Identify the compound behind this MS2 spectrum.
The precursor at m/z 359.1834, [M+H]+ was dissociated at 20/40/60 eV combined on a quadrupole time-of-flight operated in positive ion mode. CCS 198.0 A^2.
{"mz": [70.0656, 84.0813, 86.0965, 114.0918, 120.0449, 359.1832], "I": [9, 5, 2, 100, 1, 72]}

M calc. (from [M+H]+): 359.1834 - 1.0073 = 358.1761 Da
For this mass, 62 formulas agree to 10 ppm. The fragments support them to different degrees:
C14H23FN6O4 -1.0 ppm, 100%
C17H22N6O3 +2.2 ppm, 100%
C15H19FN10 -4.7 ppm, 100%
C17H22F4N4 -5.4 ppm, 100%
C16H26N2O7 +5.9 ppm, 100%
The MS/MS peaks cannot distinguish C17H22N6O3 from C15H19FN10. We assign C17H22N6O3 (+2.2 ppm error, RDBE 10).
Going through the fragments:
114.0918 C6H12NO+, loss of C11H11N5O2
84.0813 C5H10N+, loss of C12H13N5O3
70.0656 C4H8N+, loss of C13H15N5O3
Assign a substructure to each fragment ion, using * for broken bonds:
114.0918 *CCN1CCOCC1
On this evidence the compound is 4-(carbamoylamino)-N-{1-[2-(morpholin-4-yl)ethyl]-1H-pyrazol-4-yl}benzamide (C17H22N6O3), SMILES NC(=O)Nc1ccc(C(=O)Nc2cnn(CCN3CCOCC3)c2)cc1.
